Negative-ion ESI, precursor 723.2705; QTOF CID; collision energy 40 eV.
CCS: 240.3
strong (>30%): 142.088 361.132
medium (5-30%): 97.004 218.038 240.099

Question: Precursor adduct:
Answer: [2M-H]-
Question: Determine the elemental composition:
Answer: C17H19FN4O4
Question: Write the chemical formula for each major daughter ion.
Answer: 361.132 C17H18FN4O4-, 142.088 C7H12NO2-
Question: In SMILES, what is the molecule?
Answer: O=C(O)CC1CCCN(C(=O)NCc2nc(-c3cccc(F)c3)no2)C1
